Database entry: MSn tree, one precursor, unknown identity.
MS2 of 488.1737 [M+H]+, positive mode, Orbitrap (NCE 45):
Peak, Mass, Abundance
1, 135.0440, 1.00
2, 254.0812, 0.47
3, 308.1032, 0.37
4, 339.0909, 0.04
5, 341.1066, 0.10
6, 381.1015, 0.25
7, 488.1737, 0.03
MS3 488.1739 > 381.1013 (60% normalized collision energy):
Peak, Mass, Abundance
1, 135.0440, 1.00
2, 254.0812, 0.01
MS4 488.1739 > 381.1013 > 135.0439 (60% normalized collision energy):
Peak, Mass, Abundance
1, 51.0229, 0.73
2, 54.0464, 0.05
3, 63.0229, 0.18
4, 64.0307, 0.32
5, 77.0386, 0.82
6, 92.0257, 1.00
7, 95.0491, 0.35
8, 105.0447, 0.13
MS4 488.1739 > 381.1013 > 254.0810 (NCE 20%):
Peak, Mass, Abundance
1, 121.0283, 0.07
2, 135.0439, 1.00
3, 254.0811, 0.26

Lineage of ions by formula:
C26H26N5O3S+ -(C7H9N)-> C19H17N4O3S+ -(C11H10N4OS)-> C8H7O2+
Q: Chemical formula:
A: C26H25N5O3S
Q: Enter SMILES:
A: COc1ccccc1C(=O)Nc1ccc(-c2nnc(SCC(=O)Nc3ccc(C)cc3)n2C)cc1
